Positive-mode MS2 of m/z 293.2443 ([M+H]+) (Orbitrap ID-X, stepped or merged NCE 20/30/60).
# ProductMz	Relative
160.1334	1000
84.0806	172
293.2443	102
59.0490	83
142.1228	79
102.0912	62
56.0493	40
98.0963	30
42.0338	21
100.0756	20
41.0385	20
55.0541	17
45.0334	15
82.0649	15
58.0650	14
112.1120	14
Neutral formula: C14H32N2O4. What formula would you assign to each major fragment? 160.1334 C8H18NO2+, 84.0806 C5H10N+, 59.0490 C3H7O+. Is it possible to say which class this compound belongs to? Amines. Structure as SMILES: CC(O)CN(CCN(CC(C)O)CC(C)O)CC(C)O. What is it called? N,N,N',N'-Tetrakis(2-hydroxypropyl)ethylenediamine.
